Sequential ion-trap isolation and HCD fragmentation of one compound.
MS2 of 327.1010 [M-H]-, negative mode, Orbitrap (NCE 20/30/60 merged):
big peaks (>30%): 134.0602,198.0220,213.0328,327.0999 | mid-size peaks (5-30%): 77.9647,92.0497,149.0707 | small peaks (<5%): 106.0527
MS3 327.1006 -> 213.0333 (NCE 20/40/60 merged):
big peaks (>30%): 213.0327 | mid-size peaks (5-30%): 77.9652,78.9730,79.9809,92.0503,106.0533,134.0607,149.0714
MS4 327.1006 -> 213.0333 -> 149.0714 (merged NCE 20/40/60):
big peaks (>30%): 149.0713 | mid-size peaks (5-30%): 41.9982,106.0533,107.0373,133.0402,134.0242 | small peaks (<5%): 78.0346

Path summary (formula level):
C14H19N2O5S- -(C6H10O2)-> C8H9N2O3S-
Q: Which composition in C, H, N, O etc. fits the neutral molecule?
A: C14H20N2O5S
Q: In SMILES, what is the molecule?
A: CC(=O)Nc1ccc(S(=O)(=O)NC(CC(C)C)C(=O)O)cc1
Q: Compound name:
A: (S)-2-(4-acetamidophenylsulfonamido)-4-methylpentanoic acid
